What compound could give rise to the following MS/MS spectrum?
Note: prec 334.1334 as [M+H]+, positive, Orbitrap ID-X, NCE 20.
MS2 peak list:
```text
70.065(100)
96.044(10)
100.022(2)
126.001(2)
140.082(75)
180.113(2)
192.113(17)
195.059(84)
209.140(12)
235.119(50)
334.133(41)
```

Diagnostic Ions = 70.065 = pyrrolinium (proline/pyrrolidine immonium)
Formula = C15H19N5O2S
Rdbe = 9
Smiles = CN(C)c1ccc(OC2CCN(C(=O)Nc3cccs3)C2)nn1
